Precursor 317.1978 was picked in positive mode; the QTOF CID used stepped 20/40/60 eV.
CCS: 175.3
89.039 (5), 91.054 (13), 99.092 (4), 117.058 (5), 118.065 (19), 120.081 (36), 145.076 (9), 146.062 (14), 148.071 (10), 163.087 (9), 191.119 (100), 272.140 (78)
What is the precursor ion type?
[M+H]+
MolecularFormula:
C17H24N4O2
What's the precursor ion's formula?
C17H25N4O2+
Which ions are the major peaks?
272.140 C15H18N3O2+, 191.119 C11H15N2O+, 163.087 C9H11N2O+, 146.062 C9H8NO+, 145.076 C9H9N2+, 120.081 C8H10N+, 118.065 C8H8N+, 91.054 C7H7+
Proposed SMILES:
CCCCc1noc(CNc2cc(C(=O)NCC)ccc2C)n1
Any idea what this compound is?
3-{[(3-butyl-1,2,4-oxadiazol-5-yl)methyl]amino}-N-ethyl-4-methylbenzamide
